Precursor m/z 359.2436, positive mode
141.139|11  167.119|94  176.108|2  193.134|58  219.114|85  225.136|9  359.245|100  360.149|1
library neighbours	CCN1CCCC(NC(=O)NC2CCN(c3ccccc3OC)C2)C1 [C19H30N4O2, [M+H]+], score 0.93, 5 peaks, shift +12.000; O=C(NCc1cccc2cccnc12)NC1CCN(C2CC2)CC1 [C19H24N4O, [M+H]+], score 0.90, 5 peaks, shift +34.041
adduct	[M+H]+
neutral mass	358.2369
formula	C20H30N4O2
groups	methoxy; tertiary amine; aniline nitrogen; urea; benzene ring; pyrrolidine
name	1-[(1-cyclopropylpyrrolidin-3-yl)methyl]-3-[1-(2-methoxyphenyl)pyrrolidin-3-yl]urea
smiles	COc1ccccc1N1CCC(NC(=O)NCC2CCN(C3CC3)C2)C1
instrument	Bruker timsTOF Pro 2
collision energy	20 eV
ccs	185.5
